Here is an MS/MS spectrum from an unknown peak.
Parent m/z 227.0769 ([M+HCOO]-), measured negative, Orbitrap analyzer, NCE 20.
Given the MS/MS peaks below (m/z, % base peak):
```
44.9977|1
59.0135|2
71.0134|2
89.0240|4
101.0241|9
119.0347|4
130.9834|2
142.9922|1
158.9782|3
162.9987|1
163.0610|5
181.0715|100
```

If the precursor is [M+HCOO]-, then M = 227.0769 - 44.9982 = 182.0787 Da.
At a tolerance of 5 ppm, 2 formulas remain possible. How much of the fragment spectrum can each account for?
C6H14O6 -1.9 ppm, 88%
C5H9F3N4 +4.2 ppm, 4%
m/z 163.0610 cannot arise from C5H9F3N4, but from C6H14O6 it is readily C6H11O5-.
We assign C6H14O6, which fits the MS/MS peaks best (-1.9 ppm; RDBE = 0).
Main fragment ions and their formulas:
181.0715 C6H13O6-, loss of formic acid from the adduct (CH2O2)
163.0610 C6H11O5-, loss of CH4O3
119.0347 C4H7O4-, loss of C3H8O4
101.0241 C4H5O3-, loss of C3H10O5
89.0240 C3H5O3-, loss of C4H10O5
Final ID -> OCC(O)C(O)C(O)C(O)CO | C6H14O6
Anyone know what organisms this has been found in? Theonella swinhoei, Aronia melanocarpa, Schefflera bodinieri, among others
